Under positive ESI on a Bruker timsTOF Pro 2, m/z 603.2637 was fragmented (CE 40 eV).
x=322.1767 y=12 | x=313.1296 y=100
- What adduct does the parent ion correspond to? [2M+Na]+
- Which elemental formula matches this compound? C14H18N4O3
- Elemental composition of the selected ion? C28H36N8NaO6+
- Predicted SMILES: C1C(=O)N(C2CC2C)CC1NC(=O)c1ncc(OC)cn1
- Give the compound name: 5-methoxy-N-[1-(2-methylcyclopropyl)-5-oxopyrrolidin-3-yl]pyrimidine-2-carboxamide
